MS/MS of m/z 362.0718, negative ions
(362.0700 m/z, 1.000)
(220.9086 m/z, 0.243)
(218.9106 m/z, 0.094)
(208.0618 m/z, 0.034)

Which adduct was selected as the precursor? [M-H]-
MolecularFormula: C18H13N5O2S
Functional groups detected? nitrile, sulfonamide, benzene ring, imidazole, pyrimidine
Best-matching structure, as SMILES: c1cccc2nc3nc(NS(=O)(=O)c4ccccc4C)c(C#N)cn3c12
Which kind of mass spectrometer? Orbitrap ID-X
Energy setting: NCE 20
